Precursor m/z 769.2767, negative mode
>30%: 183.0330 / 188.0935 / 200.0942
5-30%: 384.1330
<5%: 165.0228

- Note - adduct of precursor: [2M-H]-
- Top-ranked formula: C18H20ClN7O
- Exercise: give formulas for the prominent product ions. 200.0942 C10H10N5-; 188.0935 C9H10N5-; 183.0330 C8H8ClN2O-
- SMILES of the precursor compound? CCc1nnc(C2CN(C(=O)c3ccc(Cl)cc3NC)Cc3c[nH]nc32)[nH]1
- Instrument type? Bruker timsTOF Pro 2
- Collision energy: 60 eV
- Collision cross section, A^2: 281.5
